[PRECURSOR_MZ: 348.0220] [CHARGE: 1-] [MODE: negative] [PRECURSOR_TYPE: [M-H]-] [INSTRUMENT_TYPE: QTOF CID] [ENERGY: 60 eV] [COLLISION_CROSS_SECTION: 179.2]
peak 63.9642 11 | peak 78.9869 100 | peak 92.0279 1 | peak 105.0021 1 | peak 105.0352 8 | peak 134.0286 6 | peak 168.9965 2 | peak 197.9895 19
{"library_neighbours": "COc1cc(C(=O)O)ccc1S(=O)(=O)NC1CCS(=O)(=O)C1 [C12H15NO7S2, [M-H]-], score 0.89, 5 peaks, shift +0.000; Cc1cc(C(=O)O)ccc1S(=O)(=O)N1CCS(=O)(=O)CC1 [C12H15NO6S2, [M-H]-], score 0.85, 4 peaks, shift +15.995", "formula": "C12H15NO7S2", "fragments": "197.9895 C4H8NO4S2-; 134.0286 C4H8NO2S-; 105.0352 C7H5O-; 78.9869 CH3O2S-; 63.9642 O2S-", "smiles": "COc1cc(C(=O)O)ccc1S(=O)(=O)N1CCS(=O)(=O)CC1"}
